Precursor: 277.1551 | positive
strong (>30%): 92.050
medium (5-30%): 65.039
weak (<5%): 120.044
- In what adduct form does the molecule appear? [M+H]+
- Formula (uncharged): C15H20N2O3
- Assign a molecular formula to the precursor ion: C15H21N2O3+
- MS2 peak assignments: 92.050 C6H6N+
- Deduced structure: Cc1cccc(C(=O)N(CC(=O)O)C2CCCCC2)n1
- Instrument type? Bruker timsTOF Pro 2
- Which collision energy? 60 eV
- CCS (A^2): 164.1
